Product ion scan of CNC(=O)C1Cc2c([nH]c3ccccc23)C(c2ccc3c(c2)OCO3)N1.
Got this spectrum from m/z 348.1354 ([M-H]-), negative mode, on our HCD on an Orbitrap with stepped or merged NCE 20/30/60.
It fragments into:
+++ (30-100%): m/z 116.050, 263.083, 348.136
++ (5-30%): m/z 72.045, 116.014, 141.045, 160.051, 201.103, 226.099, 232.076, 262.087, 278.093
+ (0-5%): m/z 233.084
